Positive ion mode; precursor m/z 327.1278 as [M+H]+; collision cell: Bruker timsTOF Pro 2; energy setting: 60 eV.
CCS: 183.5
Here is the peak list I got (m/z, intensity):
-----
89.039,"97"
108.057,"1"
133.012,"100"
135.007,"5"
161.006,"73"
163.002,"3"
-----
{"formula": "C17H18N4OS", "smiles": "Cn1cc(N2CCN(C(=O)c3cc4ccccc4s3)CC2)cn1"}
